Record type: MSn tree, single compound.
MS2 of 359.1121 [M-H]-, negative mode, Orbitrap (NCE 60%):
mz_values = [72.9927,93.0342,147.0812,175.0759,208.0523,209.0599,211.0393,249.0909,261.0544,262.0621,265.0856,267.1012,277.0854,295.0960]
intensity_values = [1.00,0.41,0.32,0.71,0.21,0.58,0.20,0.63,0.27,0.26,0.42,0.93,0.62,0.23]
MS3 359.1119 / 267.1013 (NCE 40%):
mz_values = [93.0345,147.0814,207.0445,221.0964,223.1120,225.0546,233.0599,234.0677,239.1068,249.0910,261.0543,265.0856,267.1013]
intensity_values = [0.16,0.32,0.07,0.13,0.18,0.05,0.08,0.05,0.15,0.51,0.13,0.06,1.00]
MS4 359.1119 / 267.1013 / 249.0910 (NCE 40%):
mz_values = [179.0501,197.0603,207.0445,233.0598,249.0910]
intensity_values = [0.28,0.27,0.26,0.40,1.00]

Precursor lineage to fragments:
C19H19O7-, minus C2H4O4 gives C17H15O3-, minus H2O gives C17H13O2-
Question: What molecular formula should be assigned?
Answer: C19H20O7
Question: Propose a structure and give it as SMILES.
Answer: CC1CC(=O)C2C(O)(C1)CC(O)C13OC21C(=O)c1cccc(O)c1C3O
